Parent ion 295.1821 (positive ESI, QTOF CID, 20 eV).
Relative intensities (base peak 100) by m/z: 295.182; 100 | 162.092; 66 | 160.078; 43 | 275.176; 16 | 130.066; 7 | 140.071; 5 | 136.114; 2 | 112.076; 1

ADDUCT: [M+H]+
FORMULA: C16H23FN2O2
SMILES: Cc1cc(C(=O)N2CCCC(F)(CO)C2)c(C)n1C1CC1
